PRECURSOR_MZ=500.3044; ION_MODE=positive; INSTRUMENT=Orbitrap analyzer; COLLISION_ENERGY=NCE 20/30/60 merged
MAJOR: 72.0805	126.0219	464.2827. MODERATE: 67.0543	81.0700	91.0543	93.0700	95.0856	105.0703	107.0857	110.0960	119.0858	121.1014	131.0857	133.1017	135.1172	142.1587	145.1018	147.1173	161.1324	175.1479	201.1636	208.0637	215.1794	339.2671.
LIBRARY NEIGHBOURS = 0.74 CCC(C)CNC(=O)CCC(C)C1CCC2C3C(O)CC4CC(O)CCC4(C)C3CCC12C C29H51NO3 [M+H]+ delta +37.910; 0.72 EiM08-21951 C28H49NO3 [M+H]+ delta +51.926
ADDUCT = [M+H]+
CANDIDATE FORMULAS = C26H45NO6S (+0.7 ppm), C18H43FN9O2PS (-2.2 ppm), C24H42FN5O3S (-4.2 ppm), C22H36F3N9O (-4.7 ppm); 51 CHNOPSFCl formulas within 5 ppm
FORMULA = C26H45NO6S
FRAGMENTS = 464.2827 C26H42NO4S+; 126.0219 C2H8NO3S+; 72.0805 C4H10N+
RDBE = 5
CLASS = Lipids and lipid-like molecules > Steroids and steroid derivatives > Bile acids, alcohols and derivatives
NP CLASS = Terpenoids; Steroids
GROUPS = amide, alcohol, sulfonic acid, steroid-type tetracycle
SMILES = CC(CCC(=O)NCCS(=O)(=O)O)C1CCC2C3C(O)CC4CC(O)CCC4(C)C3CCC12C
